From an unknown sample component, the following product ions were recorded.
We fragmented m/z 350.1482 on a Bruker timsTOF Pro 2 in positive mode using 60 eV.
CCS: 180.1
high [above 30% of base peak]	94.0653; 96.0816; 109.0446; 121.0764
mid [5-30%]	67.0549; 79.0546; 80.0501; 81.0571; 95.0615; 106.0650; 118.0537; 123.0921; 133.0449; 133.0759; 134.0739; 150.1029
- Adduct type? [M+H]+
- Identify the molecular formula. C18H18F3N3O
- Identify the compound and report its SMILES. CC1CN(C(=O)CC(c2ccccc2)C(F)(F)F)Cc2cncnc21
